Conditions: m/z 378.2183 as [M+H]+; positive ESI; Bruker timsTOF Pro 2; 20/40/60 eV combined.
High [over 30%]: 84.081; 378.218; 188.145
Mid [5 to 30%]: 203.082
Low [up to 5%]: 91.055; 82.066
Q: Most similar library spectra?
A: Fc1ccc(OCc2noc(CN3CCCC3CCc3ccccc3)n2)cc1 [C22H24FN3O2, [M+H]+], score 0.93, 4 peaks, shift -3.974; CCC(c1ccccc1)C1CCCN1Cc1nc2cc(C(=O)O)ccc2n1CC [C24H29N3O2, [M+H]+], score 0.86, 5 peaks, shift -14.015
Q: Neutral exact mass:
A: 377.2103
Q: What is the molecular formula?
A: C23H27N3O2
Q: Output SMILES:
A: C(c1nc2cc(C(=O)O)ccc2n1CC)N1CCCC1CCc1ccccc1
